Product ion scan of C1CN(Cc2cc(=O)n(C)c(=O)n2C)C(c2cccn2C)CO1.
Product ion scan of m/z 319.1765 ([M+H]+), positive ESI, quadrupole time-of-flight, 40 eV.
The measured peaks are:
mz 224.1038 abund 11 (C10H14N3O3+), mz 196.1098 abund 3 (C9H14N3O2+), mz 167.0819 abund 7 (C8H11N2O2+), mz 153.0665 abund 4 (C7H9N2O2+), mz 139.0872 abund 12 (C7H11N2O+), mz 125.0716 abund 55 (C6H9N2O+), mz 124.0761 abund 100 (C7H10NO+), mz 112.0636 abund 2 (C5H8N2O+), mz 111.0920 abund 3 (C6H11N2+), mz 108.0813 abund 8 (C7H10N+), mz 106.0654 abund 5 (C7H8N+), mz 96.0811 abund 35 (C6H10N+), mz 96.0442 abund 3 (C5H6NO+), mz 94.0654 abund 16 (C6H8N+), mz 83.0491 abund 3 (C5H7O+), mz 82.0651 abund 11 (C5H8N+), mz 81.0577 abund 5 (C5H7N+), mz 80.0494 abund 3 (C5H6N+), mz 79.0542 abund 2 (C6H7+)
